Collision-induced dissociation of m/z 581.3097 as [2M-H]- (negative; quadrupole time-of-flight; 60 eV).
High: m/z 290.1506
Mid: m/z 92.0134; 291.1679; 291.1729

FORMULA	C15H21N3O3
FRAGMENTS	290.1506 C15H20N3O3-, 92.0134 C5H2NO-
SMILES	O=C(NC1CCCC1N1CCC(O)C1)c1cncc(O)c1
NAME	5-hydroxy-N-[(1R,2S)-2-(3-hydroxypyrrolidin-1-yl)cyclopentyl]pyridine-3-carboxamide
